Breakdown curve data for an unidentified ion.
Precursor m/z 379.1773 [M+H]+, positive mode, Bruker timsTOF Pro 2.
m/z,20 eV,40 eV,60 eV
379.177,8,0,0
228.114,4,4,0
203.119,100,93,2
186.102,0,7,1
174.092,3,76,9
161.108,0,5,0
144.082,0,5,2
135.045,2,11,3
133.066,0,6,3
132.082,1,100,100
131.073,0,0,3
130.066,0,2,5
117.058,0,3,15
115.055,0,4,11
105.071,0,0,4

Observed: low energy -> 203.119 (C12H15N2O+) base peak; high energy -> 132.082 (C9H10N+) base peak.
1. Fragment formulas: 203.119 C12H15N2O+, 174.092 C11H12NO+, 132.082 C9H10N+, 117.058 C8H7N+, 115.055 C9H7+
2. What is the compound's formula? C21H22N4O3
3. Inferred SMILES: O(C)c1ccc(-c2nc(CN3CCc4c(cccc4NC(C)=O)C3)no2)cc1
